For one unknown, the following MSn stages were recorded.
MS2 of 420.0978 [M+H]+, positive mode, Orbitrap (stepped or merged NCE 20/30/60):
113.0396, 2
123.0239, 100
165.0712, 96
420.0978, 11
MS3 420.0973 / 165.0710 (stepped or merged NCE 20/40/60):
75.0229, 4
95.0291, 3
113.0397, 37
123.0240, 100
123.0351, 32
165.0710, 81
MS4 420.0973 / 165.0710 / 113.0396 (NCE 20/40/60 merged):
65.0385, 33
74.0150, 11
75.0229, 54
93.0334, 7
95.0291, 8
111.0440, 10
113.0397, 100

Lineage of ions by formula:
C21H24BrFNO2+, minus C11H14BrNO gives C10H10FO+, minus C4H4 gives C6H6FO+
Question: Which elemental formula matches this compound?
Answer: C21H23BrFNO2
Question: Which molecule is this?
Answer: bromperidol
Question: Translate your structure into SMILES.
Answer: c1cc(C2(O)CCN(CCCC(=O)c3ccc(F)cc3)CC2)ccc1Br
